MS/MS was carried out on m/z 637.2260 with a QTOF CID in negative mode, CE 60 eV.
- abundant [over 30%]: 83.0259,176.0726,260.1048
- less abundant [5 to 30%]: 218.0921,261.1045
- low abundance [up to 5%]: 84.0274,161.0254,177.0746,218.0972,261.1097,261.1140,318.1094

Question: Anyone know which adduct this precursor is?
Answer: [2M-H]-
Question: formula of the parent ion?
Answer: C30H33N6O10-
Question: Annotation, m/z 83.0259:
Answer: C3H3N2O-
Question: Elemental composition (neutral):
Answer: C15H17N3O5
Question: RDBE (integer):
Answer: 9
Question: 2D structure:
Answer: Cc1nc(C(C)(C)NC(=O)c2cccc(OCC(=O)O)c2)no1
